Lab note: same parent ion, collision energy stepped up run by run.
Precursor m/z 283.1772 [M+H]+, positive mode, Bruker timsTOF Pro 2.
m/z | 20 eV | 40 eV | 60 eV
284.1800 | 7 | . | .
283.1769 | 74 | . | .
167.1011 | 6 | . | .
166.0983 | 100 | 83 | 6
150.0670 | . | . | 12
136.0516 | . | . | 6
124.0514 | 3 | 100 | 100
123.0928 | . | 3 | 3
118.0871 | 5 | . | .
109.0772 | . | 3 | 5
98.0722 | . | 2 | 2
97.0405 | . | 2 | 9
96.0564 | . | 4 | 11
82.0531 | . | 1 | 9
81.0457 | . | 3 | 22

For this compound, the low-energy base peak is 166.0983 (C8H12N3O+) and the high-energy base peak is 124.0514 (C5H6N3O+).
1. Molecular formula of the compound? C13H22N4O3
2. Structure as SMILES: CC(C)c1nn(C)cc1NC(=O)NC1(CO)CCOC1
